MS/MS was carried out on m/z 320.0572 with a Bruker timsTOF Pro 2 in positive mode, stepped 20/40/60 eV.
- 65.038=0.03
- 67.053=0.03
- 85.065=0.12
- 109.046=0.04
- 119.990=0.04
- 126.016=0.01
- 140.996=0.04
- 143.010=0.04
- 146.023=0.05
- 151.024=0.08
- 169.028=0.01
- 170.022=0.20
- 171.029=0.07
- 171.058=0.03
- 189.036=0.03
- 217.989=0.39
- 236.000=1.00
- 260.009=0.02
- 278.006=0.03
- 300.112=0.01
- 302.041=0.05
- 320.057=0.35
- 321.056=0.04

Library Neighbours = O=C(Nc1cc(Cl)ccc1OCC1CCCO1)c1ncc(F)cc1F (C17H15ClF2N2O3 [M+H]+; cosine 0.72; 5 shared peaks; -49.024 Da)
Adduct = [M+H]+
Formula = C13H12F3NO3S
Smiles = N#Cc1ccc(S(=O)(=O)CC2CCCO2)cc1C(F)(F)F
